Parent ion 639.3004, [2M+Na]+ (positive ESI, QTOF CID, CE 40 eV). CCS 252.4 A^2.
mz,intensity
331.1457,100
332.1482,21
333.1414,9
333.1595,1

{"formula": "C16H24N2O2S", "rdbe": "6"}
